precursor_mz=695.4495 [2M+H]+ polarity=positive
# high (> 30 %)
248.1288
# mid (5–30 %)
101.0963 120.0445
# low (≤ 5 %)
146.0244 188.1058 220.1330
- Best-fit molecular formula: C19H29N3O3
- Write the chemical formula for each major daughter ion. 248.1288 C14H18NO3+; 220.1330 C13H18NO2+; 120.0445 C7H6NO+; 101.0963 C6H13O+
- Substructures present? amide; methoxy; tertiary amine; benzene ring; piperazine
- Canonical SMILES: CCC(C)C(OC)C(=O)Nc1ccc(C(=O)N2CCN(C)CC2)cc1
- Which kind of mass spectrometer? Bruker timsTOF Pro 2
- Which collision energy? 60 eV
- CCS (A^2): 284.0
